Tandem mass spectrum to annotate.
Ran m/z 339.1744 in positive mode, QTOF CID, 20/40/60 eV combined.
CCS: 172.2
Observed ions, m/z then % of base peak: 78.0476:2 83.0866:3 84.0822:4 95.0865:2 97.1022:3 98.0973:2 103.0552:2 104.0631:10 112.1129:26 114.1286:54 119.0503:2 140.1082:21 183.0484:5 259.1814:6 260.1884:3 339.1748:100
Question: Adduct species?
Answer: [M+H]+
Question: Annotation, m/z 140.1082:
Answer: C8H14NO+
Question: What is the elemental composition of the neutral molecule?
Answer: C17H26N2O3S
Question: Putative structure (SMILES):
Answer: CC1CCCN(C(=O)NCc2cccc(CS(C)(=O)=O)c2)CC1
